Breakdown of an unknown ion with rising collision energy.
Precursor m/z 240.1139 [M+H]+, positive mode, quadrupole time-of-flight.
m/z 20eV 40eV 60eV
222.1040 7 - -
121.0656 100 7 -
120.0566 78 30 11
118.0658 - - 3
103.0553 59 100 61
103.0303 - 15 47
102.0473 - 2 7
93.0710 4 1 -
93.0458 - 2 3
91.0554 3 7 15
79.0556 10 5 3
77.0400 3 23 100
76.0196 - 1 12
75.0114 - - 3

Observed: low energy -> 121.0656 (C8H9O+) base peak; high energy -> 77.0400 (C6H5+) base peak.
Assign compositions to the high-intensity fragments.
121.0656 C8H9O+; 120.0566 C6H6N3+; 103.0553 C8H7+; 103.0303 C6H3N2+; 91.0554 C7H7+; 79.0556 C6H7+; 77.0400 C6H5+; 76.0196 C5H2N+
Empirical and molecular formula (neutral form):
C14H13N3O
Any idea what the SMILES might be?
N#Cc1ccc(NC(CO)c2ccccc2)nc1
Identity:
6-[(2-hydroxy-1-phenylethyl)amino]pyridine-3-carbonitrile
